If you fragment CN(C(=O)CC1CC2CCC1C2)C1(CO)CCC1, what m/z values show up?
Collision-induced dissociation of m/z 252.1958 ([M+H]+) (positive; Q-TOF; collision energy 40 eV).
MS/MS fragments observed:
65.039 [4] <C5H5+>; 67.055 [42] <C5H7+>; 69.070 [3] <C5H9+>; 70.066 [6] <C4H8N+>; 74.061 [3] <C3H8NO+>; 81.070 [7] <C6H9+>; 91.054 [4] <C7H7+>; 93.070 [7] <C7H9+>; 95.086 [100] <C7H11+>; 98.097 [70] <C6H12N+>; 109.102 [59] <C8H13+>; 111.118 [3] <C8H15+>; 116.107 [22] <C6H14NO+>; 119.086 [9] <C9H11+>; 126.128 [3] <C8H16N+>; 137.097 [4] <C9H13O+>; 168.139 [57] <C10H18NO+>
CCS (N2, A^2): 162.7
